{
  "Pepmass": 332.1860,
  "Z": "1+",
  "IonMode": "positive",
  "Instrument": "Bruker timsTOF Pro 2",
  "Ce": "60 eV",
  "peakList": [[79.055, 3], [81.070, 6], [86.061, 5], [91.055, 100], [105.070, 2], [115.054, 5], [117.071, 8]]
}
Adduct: [M+H]+
Formula: C19H25NO4
Fragments: 117.071 C9H9+, 115.054 C9H7+, 91.055 C7H7+, 86.061 C4H8NO+, 81.070 C6H9+
Diagnostic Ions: 91.055 = benzyl/tropylium
Groups: carboxylic acid; amide; benzene ring; morpholine
Smiles: O=C(O)CC1CN(C(=O)C2CCC(c3ccccc3)CC2)CCO1
